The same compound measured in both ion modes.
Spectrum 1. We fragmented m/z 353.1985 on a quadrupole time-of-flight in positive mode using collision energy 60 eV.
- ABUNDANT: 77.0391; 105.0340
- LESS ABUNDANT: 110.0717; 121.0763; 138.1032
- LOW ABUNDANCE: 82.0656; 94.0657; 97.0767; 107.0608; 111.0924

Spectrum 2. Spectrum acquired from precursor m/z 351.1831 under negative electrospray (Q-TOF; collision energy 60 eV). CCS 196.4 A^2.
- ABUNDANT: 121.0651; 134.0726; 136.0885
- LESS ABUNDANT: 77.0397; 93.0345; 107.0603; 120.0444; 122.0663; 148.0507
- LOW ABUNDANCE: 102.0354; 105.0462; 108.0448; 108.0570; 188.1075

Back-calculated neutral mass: 352.1912 from 353.1985 as [M+H]+; 352.1904 from 351.1831 as [M-H]-.
Formula: C20H24N4O2
Exercise: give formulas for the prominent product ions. from the [M-H]- precursor, 136.0885 C7H10N3-; 134.0726 C7H8N3-; 120.0444 C7H6NO-; 107.0603 C6H7N2-; 77.0397 C6H5-
What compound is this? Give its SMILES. Cn1nc2c(c1NC(=O)C1CCN(C(=O)c3ccccc3)CC1)CCC2
